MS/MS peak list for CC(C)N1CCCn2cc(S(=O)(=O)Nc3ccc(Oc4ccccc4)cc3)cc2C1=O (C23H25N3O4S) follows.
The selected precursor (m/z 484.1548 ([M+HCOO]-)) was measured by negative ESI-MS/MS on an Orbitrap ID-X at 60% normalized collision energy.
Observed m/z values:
S >30%:
191.1181 [C11H15N2O-] / 255.0800 [C11H15N2O3S-] / 438.1485 [C23H24N3O4S-]
M 5-30%:
149.0711 / 213.0330 [C8H9N2O3S-] / 361.1093 / 396.1017 [C20H18N3O4S-]
W <5%:
183.0682 / 190.1100 / 206.1051 / 209.0920 / 313.0639 [C16H13N2O3S-] / 319.0622
